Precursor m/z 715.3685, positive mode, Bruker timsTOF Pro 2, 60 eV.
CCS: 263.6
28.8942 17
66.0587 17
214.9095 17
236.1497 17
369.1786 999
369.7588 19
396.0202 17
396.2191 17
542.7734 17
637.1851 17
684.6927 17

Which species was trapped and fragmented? [2M+Na]+
Molecular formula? C19H26N2O4
What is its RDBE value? 8
